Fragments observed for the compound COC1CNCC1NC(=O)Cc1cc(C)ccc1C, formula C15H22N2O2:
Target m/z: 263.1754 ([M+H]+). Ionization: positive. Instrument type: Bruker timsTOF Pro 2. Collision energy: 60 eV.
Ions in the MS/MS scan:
65.0389 -> 4
68.0500 -> 34
77.0391 -> 27
78.0470 -> 6
79.0547 -> 11
91.0551 -> 87
93.0708 -> 6
103.0553 -> 22
104.0628 -> 26
115.0553 -> 11
117.0708 -> 20
119.0866 -> 100
Collision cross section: 165.4
